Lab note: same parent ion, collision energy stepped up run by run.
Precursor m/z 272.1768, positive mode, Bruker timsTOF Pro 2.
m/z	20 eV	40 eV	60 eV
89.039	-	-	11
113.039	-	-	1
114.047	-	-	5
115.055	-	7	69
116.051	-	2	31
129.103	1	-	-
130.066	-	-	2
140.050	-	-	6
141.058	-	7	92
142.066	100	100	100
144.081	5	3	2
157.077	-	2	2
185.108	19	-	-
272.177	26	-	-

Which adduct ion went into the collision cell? [M+H]+
Fragment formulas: 185.108 C12H13N2+, 142.066 C10H8N+, 141.058 C10H7N+
Q: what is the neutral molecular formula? C16H21N3O
Best-matching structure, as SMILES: CC(C)NC(=O)CN(C)Cc1ccc2ncccc2c1
